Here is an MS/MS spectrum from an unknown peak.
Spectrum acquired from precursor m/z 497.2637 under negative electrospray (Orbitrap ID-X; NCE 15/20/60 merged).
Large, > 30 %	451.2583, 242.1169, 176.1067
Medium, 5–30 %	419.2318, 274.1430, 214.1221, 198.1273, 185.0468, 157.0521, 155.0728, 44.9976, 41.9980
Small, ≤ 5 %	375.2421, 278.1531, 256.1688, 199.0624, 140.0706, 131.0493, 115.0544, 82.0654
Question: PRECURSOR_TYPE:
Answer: [M+HCOO]-
Question: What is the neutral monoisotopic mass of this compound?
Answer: 452.2675
Question: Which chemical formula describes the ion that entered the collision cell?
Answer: C28H37N2O6-
Question: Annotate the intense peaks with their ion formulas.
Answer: 451.2583 C27H35N2O4-, 419.2318 C26H31N2O3-, 274.1430 C16H20NO3-, 242.1169 C15H16NO2-, 214.1221 C14H16NO-, 176.1067 C11H14NO-, 44.9976 CHO2-, 41.9980 CNO-
Question: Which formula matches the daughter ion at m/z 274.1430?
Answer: C16H20NO3-
Question: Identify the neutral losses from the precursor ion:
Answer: CH2O2 (formic acid from the adduct) to 451.2583
Question: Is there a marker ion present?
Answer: 41.9980 = cyanate
Question: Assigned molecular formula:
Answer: C27H36N2O4
Question: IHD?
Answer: 11
Question: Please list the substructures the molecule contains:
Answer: ester, amide, methoxy, benzene ring
Question: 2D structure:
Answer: COC(=O)C(CC(C)C)NC(=O)C(Cc1ccccc1)NC(=O)c1ccc(C(C)(C)C)cc1
